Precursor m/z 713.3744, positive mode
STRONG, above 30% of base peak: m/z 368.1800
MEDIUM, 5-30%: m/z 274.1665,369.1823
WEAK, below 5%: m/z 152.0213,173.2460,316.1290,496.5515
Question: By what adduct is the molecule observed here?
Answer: [2M+Na]+
Question: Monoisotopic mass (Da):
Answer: 345.1913
Question: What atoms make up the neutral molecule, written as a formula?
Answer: C16H23N7O2
Question: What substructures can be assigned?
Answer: amide, methoxy, pyrrolidine, pyrazole, pyrimidine
Question: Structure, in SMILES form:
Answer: COC1CC(CNC(=O)c2cn[nH]c2)N(c2cc(N(C)C)ncn2)C1
Question: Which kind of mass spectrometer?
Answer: Bruker timsTOF Pro 2
Question: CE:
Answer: 20/40/60 eV combined
Question: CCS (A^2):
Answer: 262.7
